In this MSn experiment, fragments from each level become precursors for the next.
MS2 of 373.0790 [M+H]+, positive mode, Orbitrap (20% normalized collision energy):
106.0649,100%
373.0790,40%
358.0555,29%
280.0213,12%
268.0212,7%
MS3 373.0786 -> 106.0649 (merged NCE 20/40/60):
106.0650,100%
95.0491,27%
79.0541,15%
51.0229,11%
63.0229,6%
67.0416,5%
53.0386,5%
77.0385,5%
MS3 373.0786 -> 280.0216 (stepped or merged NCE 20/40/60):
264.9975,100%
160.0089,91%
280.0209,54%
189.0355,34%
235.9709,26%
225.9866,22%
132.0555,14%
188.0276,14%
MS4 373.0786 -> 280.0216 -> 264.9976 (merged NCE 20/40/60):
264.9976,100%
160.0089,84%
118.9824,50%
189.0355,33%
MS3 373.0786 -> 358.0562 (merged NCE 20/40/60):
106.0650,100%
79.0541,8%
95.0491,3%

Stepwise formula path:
C17H17N4O2S2+ -(C10H9N3O2S2)-> C7H8N+
C17H17N4O2S2+ -(C6H7N)-> C11H10N3O2S2+ -(CH3)-> C10H7N3O2S2+
C17H17N4O2S2+ -(CH3)-> C16H14N4O2S2+
What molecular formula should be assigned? C17H16N4O2S2
What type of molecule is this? Organoheterocyclic compounds > Thienopyrroles
Annotated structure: c1(Cn2ncc3c4sc([S+](C)[O-])cc4n(C)c3c2=O)cccc(N)c1
